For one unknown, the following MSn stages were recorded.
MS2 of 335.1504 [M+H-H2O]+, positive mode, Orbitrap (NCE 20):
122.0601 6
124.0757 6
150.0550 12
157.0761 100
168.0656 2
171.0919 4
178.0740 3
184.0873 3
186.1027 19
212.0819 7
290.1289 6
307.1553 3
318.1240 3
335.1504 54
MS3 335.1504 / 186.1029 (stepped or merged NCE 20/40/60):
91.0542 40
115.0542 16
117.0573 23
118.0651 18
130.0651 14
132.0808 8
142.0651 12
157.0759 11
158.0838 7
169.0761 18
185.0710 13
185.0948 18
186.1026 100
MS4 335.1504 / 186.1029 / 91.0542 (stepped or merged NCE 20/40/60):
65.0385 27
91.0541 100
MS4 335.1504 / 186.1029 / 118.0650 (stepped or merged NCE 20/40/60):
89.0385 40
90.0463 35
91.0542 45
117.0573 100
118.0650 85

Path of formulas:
C19H19N4O2+, minus C8H7NO2 gives C11H12N3+, minus C4H5N3 gives C7H7+
C19H19N4O2+, minus C8H7NO2 gives C11H12N3+, minus C3H4N2 gives C8H8N+
Question: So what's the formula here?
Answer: C19H20N4O3
Question: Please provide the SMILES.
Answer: O=C(NCC(O)c1ccc(-n2cccn2)cc1)c1noc2c1CCCC2
